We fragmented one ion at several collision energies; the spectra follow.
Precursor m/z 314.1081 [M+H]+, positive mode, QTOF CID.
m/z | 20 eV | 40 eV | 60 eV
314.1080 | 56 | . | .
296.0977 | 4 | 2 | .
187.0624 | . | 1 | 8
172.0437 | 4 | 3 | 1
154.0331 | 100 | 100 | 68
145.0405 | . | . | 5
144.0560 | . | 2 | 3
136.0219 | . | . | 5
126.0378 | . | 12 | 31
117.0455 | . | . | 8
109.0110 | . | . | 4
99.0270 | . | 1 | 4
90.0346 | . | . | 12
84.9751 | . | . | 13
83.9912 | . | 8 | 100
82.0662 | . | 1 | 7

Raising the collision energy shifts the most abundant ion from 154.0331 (C7H8NOS+) to 83.9912 (C3H2NS+).
Main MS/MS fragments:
154.0331 C7H8NOS+, 126.0378 C6H8NS+, 90.0346 C6H4N+, 83.9912 C3H2NS+
What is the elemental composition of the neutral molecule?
C15H15N5OS
Which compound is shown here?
2-(propan-2-yl)-N-[3-(4H-1,2,4-triazol-3-yl)phenyl]-1,3-thiazole-4-carboxamide
Structure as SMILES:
CC(C)c1nc(C(=O)Nc2cccc(-c3nnc[nH]3)c2)cs1
